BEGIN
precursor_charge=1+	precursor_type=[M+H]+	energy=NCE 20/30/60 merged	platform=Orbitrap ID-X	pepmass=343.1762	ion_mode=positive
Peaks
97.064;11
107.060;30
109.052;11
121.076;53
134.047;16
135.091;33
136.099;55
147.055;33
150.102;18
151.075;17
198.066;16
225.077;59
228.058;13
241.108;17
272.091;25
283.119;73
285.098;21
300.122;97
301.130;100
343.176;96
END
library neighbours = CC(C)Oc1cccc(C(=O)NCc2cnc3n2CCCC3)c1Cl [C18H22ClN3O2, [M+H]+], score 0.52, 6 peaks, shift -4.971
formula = C18H22N4O3
smiles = C(C)(C)N(CC)c1ccc(NC(=O)c2cnc(C(=O)OC)cn2)cc1
